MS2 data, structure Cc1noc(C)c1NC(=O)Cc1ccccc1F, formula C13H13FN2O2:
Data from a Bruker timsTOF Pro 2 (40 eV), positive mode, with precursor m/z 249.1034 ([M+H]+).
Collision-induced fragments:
strong (>30%): 109.0454 [C7H6F+]
medium (5-30%): 83.0299 86.0612 96.0450
